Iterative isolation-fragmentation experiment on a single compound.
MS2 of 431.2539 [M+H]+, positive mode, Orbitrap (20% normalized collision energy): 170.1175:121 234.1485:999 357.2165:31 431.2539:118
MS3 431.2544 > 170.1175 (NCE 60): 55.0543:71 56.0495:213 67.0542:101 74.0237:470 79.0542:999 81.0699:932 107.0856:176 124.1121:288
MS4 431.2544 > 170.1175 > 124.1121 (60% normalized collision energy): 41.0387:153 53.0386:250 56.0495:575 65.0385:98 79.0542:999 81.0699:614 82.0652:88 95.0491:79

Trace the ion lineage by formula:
C24H35N2O5+ -(C15H19NO3)-> C9H16NO2+ -(CH2O2)-> C8H14N+
Elemental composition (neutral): C24H34N2O5. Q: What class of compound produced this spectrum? Carboxylic acids and derivatives / Amino acids, peptides, and analogues. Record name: trandolapril. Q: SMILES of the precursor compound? CCOC(=O)C(CCc1ccccc1)NC(C)C(=O)N1C(C(=O)O)CC2CCCCC21.
